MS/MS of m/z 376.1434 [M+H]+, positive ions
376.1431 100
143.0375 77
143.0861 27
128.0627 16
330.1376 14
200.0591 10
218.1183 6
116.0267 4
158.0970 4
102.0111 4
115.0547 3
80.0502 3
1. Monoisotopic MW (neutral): 375.1350
2. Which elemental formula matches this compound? C19H22ClN3O3
3. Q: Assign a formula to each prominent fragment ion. 330.1376 C18H21ClN3O+; 218.1183 C13H16NO2+; 200.0591 C8H11ClN3O+; 158.0970 C11H12N+; 143.0861 C11H11+; 143.0375 C6H8ClN2+; 128.0627 C10H8+; 115.0547 C9H7+
4. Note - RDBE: 10
5. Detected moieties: carboxylic acid; amide; benzene ring; piperidine; pyrazole; aryl chloride
6. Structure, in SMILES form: Cc1nn(CC(=O)N2CCC(C(=O)O)(c3ccccc3)CC2)c(C)c1Cl
7. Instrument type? Bruker timsTOF Pro 2
8. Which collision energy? stepped 20/40/60 eV
9. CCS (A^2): 191.8
